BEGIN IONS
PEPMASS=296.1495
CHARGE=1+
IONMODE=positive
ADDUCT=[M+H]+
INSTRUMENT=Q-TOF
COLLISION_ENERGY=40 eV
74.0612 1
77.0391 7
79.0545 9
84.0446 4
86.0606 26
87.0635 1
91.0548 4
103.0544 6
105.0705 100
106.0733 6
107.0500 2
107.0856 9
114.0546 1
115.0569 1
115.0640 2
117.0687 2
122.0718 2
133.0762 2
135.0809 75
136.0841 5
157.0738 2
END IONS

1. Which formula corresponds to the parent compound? C15H21NO5
2. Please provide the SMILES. OC(C)(CNC(=O)COc1cc(C)ccc1C)C(=O)OC
